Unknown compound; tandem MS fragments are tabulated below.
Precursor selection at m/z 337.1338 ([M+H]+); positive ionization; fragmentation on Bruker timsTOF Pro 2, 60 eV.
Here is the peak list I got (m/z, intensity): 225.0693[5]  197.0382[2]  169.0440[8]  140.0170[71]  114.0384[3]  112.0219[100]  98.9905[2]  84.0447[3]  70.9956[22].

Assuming [M+H]+, subtracting the adduct gives 337.1338 - 1.0073 = 336.1265 Da for the neutral.
Elemental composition C15H20N4O3S (+2.7 ppm, RDBE 8), picked from 65 formulas within 10 ppm.
Fragment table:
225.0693 C10H13N2O2S+, loss of C5H8N2O
169.0440 C7H9N2OS+, loss of C8H12N2O2
140.0170 C6H6NOS+, loss of C9H15N3O2
112.0219 C5H6NS+, loss of C10H15N3O3
Final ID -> Cc1nc(C)c(C(=O)N2CCOC(c3nnc(C(C)C)o3)C2)s1 | C15H20N4O3S
